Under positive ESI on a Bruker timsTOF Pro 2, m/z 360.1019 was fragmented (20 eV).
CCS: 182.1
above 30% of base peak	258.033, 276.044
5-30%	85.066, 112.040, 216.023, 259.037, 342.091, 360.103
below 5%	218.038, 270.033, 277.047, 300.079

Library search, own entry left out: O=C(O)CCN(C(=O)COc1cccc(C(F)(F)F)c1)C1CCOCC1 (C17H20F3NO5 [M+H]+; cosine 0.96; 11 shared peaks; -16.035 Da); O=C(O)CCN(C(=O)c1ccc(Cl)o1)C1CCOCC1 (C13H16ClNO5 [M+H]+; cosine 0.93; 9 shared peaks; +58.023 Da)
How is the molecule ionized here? [M+H]+
Enter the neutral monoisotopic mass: 359.0936
Possible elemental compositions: C15H19F2N3OS2 (+2.4 ppm), C16H19ClFNO5 (+2.9 ppm), C19H15F2NO4 (-6.4 ppm), C15H16F3N3O2S (+8.6 ppm), C13H21Cl2F2N3O2 (-9.1 ppm); 102 CHNOPSFCl formulas within 10 ppm
Give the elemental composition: C16H19ClFNO5
Unsaturation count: 7
Structure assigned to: 3-[2-(3-chloro-4-fluorophenoxy)-N-(oxan-4-yl)acetamido]propanoic acid
Proposed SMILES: O=C(O)CCN(C(=O)COc1ccc(F)c(Cl)c1)C1CCOCC1
